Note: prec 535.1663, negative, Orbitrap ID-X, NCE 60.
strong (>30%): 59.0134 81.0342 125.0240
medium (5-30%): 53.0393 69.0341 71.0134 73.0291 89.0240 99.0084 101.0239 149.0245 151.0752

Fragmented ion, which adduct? [M+HCOO]-
What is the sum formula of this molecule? C21H30O13
Q: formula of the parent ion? C22H31O15-
Assign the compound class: Organic oxygen compounds > Organooxygen compounds > Carbohydrates and carbohydrate conjugates
Groups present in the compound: lactone; alcohol; glycoside
In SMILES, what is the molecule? C=CC1C(OC2OC(COC3OCC(O)(CO)C3O)C(O)C(O)C2O)OC=C2C(=O)OCCC21
Which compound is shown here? 6'-O-beta-D-Apiofuranosylsweroside
Family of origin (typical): Caprifoliaceae
